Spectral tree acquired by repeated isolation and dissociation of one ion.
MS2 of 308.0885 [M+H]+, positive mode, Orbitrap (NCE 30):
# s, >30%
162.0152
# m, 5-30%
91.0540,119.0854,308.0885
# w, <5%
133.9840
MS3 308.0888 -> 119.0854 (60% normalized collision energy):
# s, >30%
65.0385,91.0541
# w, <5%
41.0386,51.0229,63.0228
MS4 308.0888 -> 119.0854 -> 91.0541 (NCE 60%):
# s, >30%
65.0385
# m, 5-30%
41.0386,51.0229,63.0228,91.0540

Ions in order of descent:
C14H18N3OS2+ -(C5H7N3OS2)-> C9H11+ -(C2H4)-> C7H7+
FORMULA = C14H17N3OS2
SMILES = CCSc1nnc(NC(=O)C(CC)c2ccccc2)s1
